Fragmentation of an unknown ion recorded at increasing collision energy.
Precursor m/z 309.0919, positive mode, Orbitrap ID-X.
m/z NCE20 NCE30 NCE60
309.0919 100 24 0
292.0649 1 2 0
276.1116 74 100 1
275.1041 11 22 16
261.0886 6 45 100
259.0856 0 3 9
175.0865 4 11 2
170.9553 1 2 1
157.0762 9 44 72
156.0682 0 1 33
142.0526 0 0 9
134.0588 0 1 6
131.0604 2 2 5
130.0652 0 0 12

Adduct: [M+H]+
Fragments: 157.0762 C10H9N2+, 156.0682 C10H8N2+
Formula: C15H12N6S
Smiles: Cc1nc2ccccc2nc1CSc1ncnc2nc[nH]c12
